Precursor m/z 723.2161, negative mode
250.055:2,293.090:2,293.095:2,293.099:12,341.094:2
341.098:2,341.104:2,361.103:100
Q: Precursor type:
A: [2M-H]-
Q: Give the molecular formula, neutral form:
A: C15H20F2N2O4S
Q: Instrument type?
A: Bruker timsTOF Pro 2
Q: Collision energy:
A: 40 eV
Q: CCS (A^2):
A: 245.6
